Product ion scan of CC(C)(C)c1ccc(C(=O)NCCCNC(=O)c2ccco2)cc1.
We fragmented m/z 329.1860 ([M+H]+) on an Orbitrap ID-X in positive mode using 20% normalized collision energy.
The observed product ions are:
151.087 45 C8H11N2O+
152.071 41 C8H10NO2+
161.096 100 C11H13O+
218.154 12 C14H20NO+
261.160 3 C15H21N2O2+
329.186 70 C19H25N2O3+
